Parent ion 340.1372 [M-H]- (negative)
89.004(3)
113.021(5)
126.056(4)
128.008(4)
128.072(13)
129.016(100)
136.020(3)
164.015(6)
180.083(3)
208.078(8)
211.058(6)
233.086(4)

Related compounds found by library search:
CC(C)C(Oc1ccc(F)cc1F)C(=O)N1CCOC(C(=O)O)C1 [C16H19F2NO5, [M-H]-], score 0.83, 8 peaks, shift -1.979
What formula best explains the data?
C17H21F2NO4
Key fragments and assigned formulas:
211.058 C11H9F2O2-, 208.078 C11H11FNO2-, 129.016 C6H3F2O-, 128.072 C6H10NO2-, 113.021 C6H3F2-
Total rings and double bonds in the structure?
7
Structure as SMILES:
CC(C)C(Oc1ccc(F)cc1F)C(=O)N1CCC(C(=O)O)CC1
Instrument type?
Bruker timsTOF Pro 2
CE:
40 eV
CCS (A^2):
181.4
